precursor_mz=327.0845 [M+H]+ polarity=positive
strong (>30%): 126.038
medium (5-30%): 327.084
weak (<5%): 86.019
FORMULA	C14H18N2O3S2
PRECURSOR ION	C14H19N2O3S2+
GROUPS	methoxy; sulfonamide; benzene ring; thiazole
SMILES	COc1ccc(C)cc1S(=O)(=O)NCc1nc(C)c(C)s1
INSTRUMENT	Bruker timsTOF Pro 2
COLLISION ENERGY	20 eV
CCS	175.3
